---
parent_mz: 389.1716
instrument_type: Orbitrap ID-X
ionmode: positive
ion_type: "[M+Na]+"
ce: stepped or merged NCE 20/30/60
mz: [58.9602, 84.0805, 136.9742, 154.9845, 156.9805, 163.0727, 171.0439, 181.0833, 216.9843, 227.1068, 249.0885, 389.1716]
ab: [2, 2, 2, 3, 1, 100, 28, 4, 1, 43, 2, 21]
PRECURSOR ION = C23H26NaO4+
FRAGMENTS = 227.1068 C15H15O2+; 171.0439 C11H7O2+; 163.0727 C8H12NaO2+
FORMULA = C23H26O4
RDBE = 11
GROUPS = ketone, benzene ring
SMILES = CC1(C)CC(=O)C(C2C3=C(CC(C)(C)CC3=O)Oc3ccccc32)C(=O)C1
